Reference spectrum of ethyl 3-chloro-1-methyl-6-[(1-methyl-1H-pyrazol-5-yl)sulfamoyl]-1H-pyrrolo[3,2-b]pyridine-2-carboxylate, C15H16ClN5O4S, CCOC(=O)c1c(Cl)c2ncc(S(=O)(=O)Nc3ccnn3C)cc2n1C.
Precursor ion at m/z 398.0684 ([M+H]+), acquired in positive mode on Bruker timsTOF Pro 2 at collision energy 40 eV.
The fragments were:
peak_list = [(97.0638, 44), (209.0120, 22, "C9H6ClN2O2+"), (210.0200, 674), (237.0433, 49, "C11H10ClN2O2+"), (238.0508, 1000), (274.9887, 392, "C9H8ClN2O4S+"), (303.0208, 314, "C11H12ClN2O4S+")]
Collision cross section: 189.8
